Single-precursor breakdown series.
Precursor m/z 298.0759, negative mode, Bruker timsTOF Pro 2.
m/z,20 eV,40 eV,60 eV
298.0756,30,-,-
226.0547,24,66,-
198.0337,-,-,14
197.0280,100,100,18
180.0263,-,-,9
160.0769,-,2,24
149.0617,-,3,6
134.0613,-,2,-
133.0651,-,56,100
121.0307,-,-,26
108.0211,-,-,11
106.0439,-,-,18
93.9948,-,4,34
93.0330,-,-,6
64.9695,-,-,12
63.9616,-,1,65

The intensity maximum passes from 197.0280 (C9H9O3S-) at low energy to 133.0651 (C9H9O-) at high energy.
{"adduct": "[M-H]-", "formula": "C13H17NO5S", "smiles": "CC1Cc2cc(S(=O)(=O)N(C)C(C)C(=O)O)ccc2O1"}
